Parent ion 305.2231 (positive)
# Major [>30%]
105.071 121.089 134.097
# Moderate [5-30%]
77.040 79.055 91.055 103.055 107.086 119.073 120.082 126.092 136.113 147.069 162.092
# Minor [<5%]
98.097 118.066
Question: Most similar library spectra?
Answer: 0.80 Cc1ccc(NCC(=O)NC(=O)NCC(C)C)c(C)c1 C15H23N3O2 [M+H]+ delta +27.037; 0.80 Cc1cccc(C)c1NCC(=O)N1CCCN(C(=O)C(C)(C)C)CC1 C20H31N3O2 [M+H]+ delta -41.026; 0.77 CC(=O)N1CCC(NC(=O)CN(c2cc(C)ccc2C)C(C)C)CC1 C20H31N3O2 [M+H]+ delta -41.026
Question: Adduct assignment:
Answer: [M+H]+
Question: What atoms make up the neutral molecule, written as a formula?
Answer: C18H28N2O2
Question: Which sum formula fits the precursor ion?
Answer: C18H29N2O2+
Question: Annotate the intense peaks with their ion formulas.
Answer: 136.113 C9H14N+; 134.097 C9H12N+; 121.089 C8H11N+; 120.082 C8H10N+; 105.071 C8H9+
Question: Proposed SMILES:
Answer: Cc1cc(C)cc(N(C)C(=O)CCCCN2CCOCC2)c1
Question: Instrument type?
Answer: Bruker timsTOF Pro 2
Question: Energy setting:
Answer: 60 eV
Question: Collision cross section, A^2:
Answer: 181.1
